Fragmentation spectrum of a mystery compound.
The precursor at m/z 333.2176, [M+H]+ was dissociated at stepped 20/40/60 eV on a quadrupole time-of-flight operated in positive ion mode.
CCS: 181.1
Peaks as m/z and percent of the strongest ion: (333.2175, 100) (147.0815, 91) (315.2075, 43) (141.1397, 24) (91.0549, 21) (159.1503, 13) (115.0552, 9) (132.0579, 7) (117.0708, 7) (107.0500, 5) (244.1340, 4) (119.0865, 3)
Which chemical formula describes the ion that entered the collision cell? C19H29N2O3+. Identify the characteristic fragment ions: 107.0500 = hydroxybenzyl, 91.0549 = benzyl/tropylium. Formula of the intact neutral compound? C19H28N2O3. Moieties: amide; alcohol; methoxy; tertiary amine; benzene ring; piperazine. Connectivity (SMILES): O=C(C1CCc2ccc(OC)cc21)N1CCN(CC(C)(C)O)CC1.
